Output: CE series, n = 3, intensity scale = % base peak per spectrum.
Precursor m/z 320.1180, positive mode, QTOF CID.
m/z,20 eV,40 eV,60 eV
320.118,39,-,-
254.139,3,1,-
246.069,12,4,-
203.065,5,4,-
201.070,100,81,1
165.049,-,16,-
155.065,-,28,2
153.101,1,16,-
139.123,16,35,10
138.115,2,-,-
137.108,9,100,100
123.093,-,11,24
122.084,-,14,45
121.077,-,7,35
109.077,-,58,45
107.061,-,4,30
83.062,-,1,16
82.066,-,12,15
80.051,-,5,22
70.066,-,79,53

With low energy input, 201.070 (C8H13N2O2S+) is the prominent product ion; with high energy input, 137.108 (C8H13N2+) is.
ADDUCT	[M+H]+
FRAGMENTS	201.070 C8H13N2O2S+, 155.065 C7H11N2S+, 139.123 C8H15N2+, 137.108 C8H13N2+, 123.093 C7H11N2+, 122.084 C7H10N2+, 121.077 C7H9N2+, 109.077 C6H9N2+
FORMULA	C14H17N5O2S
SMILES	CCc1nn(C)c(CC)c1S(=O)(=O)Nc1cc(C#N)ccn1
